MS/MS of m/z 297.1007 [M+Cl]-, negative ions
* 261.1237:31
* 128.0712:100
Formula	C14H18N2O3
Fragments	261.1237 C14H17N2O3-, 128.0712 C6H10NO2-
Groups	carboxylic acid; urea; benzene ring; piperidine
Smiles	Cc1cccc(NC(=O)N2CCCC(C(=O)O)C2)c1
Instrument	Orbitrap ID-X
Collision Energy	stepped or merged NCE 15/20/60
